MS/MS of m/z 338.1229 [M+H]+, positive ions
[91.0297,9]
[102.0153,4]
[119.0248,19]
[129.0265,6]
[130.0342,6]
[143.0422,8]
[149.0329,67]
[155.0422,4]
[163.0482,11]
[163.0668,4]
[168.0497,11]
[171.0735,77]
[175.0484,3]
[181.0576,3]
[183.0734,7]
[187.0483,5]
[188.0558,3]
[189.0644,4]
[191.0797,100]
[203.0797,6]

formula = C15H14F3N5O
precursor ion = C15H15F3N5O+
smiles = N#Cc1c[nH]c(C(=O)N2CCCC(c3ncc(C(F)(F)F)[nH]3)C2)c1
instrument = Bruker timsTOF Pro 2
collision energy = 60 eV
ccs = 178.8
